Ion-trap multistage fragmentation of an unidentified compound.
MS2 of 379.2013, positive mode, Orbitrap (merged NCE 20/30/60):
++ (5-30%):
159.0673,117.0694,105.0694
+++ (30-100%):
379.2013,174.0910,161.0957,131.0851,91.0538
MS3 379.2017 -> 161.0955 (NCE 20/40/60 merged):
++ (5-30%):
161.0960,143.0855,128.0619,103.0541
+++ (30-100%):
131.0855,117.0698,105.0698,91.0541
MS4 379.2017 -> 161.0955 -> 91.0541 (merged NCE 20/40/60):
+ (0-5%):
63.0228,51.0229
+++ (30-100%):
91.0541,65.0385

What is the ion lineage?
C23H27N2O3+ -(C12H14N2O2)-> C11H13O+ -(C4H6O)-> C7H7+
Precursor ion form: [M+H]+. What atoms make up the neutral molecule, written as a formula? C23H26N2O3. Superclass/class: Organoheterocyclic compounds > Indoles and derivatives > Indoles. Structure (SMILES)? COc1ccc2[nH]cc(CCNC(=O)C3(c4ccccc4)CCOCC3)c2c1. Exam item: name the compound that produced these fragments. N-[2-(5-methoxy-1H-indol-3-yl)ethyl]-4-phenyltetrahydro-2H-pyran-4-carboxamide.
